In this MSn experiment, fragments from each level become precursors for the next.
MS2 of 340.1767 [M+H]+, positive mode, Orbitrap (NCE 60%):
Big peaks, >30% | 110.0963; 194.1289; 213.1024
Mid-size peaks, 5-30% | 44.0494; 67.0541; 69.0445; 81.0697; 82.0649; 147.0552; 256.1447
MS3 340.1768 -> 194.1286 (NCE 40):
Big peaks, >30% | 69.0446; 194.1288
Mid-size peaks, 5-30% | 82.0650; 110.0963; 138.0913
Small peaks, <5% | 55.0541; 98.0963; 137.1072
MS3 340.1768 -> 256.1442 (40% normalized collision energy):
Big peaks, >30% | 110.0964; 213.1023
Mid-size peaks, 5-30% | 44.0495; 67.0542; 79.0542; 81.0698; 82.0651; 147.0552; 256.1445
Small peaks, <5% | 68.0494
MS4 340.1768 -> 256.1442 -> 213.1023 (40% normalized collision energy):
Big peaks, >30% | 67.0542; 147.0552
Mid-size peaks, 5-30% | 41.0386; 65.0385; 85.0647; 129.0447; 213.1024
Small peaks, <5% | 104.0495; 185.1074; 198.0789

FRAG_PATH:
C18H22N5O2+ -(C8H6N2O)-> C10H16N3O+
C18H22N5O2+ -(C3H4N2O)-> C15H18N3O+ -(C2H5N)-> C13H13N2O+
FORMULA: C18H21N5O2
SMILES: Cc1noc(CN2CCC(Cn3cnc4ccccc4c3=O)CC2)n1
